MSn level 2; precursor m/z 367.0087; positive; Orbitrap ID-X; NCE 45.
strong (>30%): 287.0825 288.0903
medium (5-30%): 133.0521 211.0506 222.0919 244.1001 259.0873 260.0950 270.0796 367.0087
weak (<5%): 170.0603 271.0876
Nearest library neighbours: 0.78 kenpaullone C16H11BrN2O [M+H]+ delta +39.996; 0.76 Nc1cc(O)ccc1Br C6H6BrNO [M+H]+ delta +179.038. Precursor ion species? [M+H]+. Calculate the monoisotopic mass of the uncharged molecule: 366.0004. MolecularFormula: C18H11BrN2O2. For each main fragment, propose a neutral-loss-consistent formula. 288.0903 C18H12N2O2+, 287.0825 C18H11N2O2+, 271.0876 C18H11N2O+, 270.0796 C18H10N2O+, 260.0950 C17H12N2O+, 259.0873 C17H11N2O+, 244.1001 C17H12N2+, 211.0506 C12H7N2O2+. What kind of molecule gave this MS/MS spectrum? Pyridines and derivatives / Phenylpyridines. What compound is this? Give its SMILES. N#Cc1c(-c2ccccc2)cc(-c2cc(Br)ccc2O)[nH]c1=O. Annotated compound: TCS PIM-1 1.
